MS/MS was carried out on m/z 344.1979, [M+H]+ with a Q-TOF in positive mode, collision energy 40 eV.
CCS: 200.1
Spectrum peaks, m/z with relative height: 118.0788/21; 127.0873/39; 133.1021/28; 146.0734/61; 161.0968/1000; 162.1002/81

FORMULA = C19H25N3O3
RDBE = 9
SMILES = C#CCNC(=O)CCNC(=O)CNC(=O)c1ccc(C(C)(C)C)cc1
